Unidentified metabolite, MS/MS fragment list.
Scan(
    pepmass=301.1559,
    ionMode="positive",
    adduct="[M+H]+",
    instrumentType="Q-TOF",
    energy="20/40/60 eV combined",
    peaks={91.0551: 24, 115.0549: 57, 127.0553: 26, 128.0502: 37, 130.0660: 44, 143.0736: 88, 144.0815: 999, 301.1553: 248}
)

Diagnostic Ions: 130.0660 = indolylmethyl (quinolinium)
Formula: C17H20N2O3
Groups: carboxylic acid; amide; benzene ring; indole; piperidine
Name: 1-[2-(3-methyl-1H-indol-1-yl)acetyl]piperidine-4-carboxylic acid
Smiles: Cc1cn(CC(=O)N2CCC(C(=O)O)CC2)c2ccccc12
